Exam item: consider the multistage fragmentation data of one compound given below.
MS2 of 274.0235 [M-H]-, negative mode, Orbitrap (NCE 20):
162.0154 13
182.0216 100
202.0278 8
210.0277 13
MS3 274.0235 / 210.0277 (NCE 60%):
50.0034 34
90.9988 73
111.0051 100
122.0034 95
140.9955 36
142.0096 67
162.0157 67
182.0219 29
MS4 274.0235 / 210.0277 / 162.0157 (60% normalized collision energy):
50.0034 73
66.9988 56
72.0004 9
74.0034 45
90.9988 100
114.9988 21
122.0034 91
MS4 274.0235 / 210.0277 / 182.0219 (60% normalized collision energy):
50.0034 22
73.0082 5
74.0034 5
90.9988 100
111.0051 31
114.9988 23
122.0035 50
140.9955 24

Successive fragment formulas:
C10H4F4N3O2-, minus CHFO2 gives C9H3F3N3-, minus FHN2 gives C9H2F2N-
C10H4F4N3O2-, minus CHFO2 gives C9H3F3N3-, minus N2 gives C9H3F3N-
1. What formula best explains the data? C10H5F4N3O2
2. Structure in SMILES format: O=C(O)c1nnn(-c2ccccc2F)c1C(F)(F)F
